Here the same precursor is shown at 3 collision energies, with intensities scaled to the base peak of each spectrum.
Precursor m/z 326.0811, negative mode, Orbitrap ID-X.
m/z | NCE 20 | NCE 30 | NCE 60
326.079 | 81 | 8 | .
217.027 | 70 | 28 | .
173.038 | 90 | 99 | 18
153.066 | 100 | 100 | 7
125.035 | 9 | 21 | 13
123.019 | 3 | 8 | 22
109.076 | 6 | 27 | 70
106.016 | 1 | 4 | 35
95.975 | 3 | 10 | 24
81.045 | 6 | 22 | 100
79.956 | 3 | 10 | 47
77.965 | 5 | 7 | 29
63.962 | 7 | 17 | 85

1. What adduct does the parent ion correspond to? [M-H]-
2. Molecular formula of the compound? C13H17N3O5S
3. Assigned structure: CCN1C=C(C(=O)OCc2c(C)noc2C)C(C)=NS1(=O)=O
4. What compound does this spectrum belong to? (3,5-DIMETHYL-4-ISOXAZOLYL)METHYL 2-ETHYL-5-METHYL-2H-1,2,6-THIADIAZINE-4-CARBOXYLATE 1,1-DIOXIDE
